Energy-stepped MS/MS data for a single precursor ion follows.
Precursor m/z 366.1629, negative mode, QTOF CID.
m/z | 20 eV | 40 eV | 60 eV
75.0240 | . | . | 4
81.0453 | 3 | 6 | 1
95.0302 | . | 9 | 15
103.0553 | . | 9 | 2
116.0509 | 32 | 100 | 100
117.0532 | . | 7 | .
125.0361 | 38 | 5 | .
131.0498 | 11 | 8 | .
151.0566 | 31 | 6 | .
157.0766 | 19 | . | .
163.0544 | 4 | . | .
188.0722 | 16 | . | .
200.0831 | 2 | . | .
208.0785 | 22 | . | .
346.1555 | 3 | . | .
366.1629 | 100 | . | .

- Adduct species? [M-H]-
- Interpreted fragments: 208.0785 C11H11FNO2-, 188.0722 C11H10NO2-, 157.0766 C10H9N2-, 151.0566 C9H8FO-, 131.0498 C9H7O-, 95.0302 C6H4F-
- Composition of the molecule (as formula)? C21H22FN3O2
- SMILES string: Cc1cc(C(=O)NCC(CO)Cc2ccccc2F)nn1-c1ccccc1
